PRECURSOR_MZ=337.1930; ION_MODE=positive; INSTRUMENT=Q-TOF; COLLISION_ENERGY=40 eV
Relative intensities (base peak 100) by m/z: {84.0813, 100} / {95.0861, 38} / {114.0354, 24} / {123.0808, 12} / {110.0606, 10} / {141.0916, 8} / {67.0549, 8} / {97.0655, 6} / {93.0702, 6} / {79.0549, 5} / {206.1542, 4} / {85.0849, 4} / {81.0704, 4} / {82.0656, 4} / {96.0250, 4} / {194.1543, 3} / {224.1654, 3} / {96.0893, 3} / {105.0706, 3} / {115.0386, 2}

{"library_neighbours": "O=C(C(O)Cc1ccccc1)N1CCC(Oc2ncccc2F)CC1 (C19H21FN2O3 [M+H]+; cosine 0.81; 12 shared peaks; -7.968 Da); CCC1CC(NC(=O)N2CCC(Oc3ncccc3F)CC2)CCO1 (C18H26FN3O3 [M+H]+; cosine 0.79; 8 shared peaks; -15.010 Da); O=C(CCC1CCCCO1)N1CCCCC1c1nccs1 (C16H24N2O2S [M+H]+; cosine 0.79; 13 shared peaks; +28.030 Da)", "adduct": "[M+H]+", "candidate_formulas": "C11H25FN8OS (+0.3 ppm), C18H25FN2O3 (+2.4 ppm), C16H22F2N6 (-5.0 ppm), C13H28N4O4S (+7.7 ppm); 33 CHNOPSFCl formulas within 10 ppm", "formula": "C18H25FN2O3", "fragments": "114.0354 C5H5FNO+, 95.0861 C7H11+, 84.0813 C5H10N+", "groups": "amide, pyridine, piperidine, aryl fluoride", "smiles": "O=C(CCC1CCOCC1)N1CCC(Oc2ncccc2F)CC1", "name": "1-{4-[(3-fluoropyridin-2-yl)oxy]piperidin-1-yl}-3-(oxan-4-yl)propan-1-one"}
